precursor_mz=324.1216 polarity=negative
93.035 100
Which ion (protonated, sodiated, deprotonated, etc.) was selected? [M-H]-
What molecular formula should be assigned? C15H15N7O2
What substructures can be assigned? amide; benzene ring
Resolved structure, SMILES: CC(NC(=O)c1cnc(Oc2ccccc2)cn1)c1nnnn1C
Which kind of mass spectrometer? Bruker timsTOF Pro 2
CE: 60 eV
Collision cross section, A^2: 183.9
